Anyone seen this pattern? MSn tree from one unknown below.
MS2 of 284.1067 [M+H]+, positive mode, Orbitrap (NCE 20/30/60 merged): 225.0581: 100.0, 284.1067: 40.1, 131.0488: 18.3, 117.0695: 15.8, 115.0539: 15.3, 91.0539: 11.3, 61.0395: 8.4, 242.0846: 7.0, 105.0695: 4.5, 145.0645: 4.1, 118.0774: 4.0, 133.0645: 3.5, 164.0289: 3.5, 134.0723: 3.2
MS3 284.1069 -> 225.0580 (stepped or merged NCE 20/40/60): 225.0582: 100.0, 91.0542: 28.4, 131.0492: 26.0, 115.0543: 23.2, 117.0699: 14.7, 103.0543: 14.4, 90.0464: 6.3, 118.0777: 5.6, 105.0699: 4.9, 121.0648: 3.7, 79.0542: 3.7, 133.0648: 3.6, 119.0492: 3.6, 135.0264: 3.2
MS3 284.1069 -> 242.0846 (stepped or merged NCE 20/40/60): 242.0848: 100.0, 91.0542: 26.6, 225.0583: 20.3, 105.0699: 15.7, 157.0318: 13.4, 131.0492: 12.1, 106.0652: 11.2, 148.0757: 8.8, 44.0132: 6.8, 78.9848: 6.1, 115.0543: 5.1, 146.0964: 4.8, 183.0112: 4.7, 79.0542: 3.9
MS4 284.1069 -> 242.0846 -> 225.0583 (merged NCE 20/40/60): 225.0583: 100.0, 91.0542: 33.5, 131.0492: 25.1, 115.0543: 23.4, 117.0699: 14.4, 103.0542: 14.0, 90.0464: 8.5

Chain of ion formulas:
C12H18N3O3S+ -(CH5N3)-> C11H13O3S+
C12H18N3O3S+ -(CH2N2)-> C11H16NO3S+ -(H3N)-> C11H13O3S+
- Elemental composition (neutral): C12H17N3O3S
- What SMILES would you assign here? CC(C)c1ccc(C(=O)N=C(N)N)cc1S(C)(=O)=O
- Substance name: N-carbamimidoyl-3-methylsulfonyl-4-propan-2-ylbenzamide
